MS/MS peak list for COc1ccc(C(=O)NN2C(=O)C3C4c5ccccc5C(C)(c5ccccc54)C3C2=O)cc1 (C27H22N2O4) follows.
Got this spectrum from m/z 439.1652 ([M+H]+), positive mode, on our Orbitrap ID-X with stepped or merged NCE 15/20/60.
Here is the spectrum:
135.044=100[C8H7O2+] 125.060=5 95.049=5[C6H7O+]
